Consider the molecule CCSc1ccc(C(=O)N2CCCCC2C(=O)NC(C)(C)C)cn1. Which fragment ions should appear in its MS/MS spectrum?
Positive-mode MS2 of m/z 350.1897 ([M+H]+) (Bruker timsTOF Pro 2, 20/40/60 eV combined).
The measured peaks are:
(166.033,999),
(277.101,401),
(249.107,390),
(138.002,191),
(110.007,125),
(350.191,119),
(84.082,43),
(105.058,23)
CCS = 193.9
